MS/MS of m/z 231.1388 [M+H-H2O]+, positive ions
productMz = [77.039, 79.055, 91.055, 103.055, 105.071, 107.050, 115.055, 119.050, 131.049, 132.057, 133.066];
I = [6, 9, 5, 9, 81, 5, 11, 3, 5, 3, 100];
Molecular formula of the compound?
C15H20O3
Major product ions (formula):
133.066 C9H9O+; 115.055 C9H7+; 105.071 C8H9+; 103.055 C8H7+; 79.055 C6H7+
Precursor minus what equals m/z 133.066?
C6H10O
Elucidated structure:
CC(C)COc1ccc(C2(C(=O)O)CCC2)cc1
MS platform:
Bruker timsTOF Pro 2
Which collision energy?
40 eV
CCS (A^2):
154.6
